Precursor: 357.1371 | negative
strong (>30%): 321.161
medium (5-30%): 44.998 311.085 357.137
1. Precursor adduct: [M+Cl]-
2. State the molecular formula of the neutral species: C20H22N2O2
3. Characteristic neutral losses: ClH (hydrogen chloride) to 321.161
4. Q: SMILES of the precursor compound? Cc1cccc(C)c1NC(=O)C1CC(=O)N(Cc2ccccc2)C1
5. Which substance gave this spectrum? 1-benzyl-N-(2,6-dimethylphenyl)-5-oxopyrrolidine-3-carboxamide
6. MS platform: Orbitrap ID-X
7. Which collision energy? 15% (normalized)
